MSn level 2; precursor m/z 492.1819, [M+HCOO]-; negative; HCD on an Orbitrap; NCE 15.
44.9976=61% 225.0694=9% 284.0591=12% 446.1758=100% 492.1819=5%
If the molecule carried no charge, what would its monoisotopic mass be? 447.1828
Formula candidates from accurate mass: C15H29N9O3S2 (+0.5 ppm), C22H29N3O5S (+2.0 ppm), C14H25N9O8 (+2.4 ppm); 83 CHNOPSFCl formulas within 5 ppm
State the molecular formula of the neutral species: C22H29N3O5S
Give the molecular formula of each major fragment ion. 446.1758 C22H28N3O5S-, 284.0591 C12H14NO5S-, 225.0694 C10H13N2O2S-
What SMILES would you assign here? COc1cc(OC)cc(C(=O)NCCCS(=O)(=O)N2CCN(c3ccccc3)CC2)c1
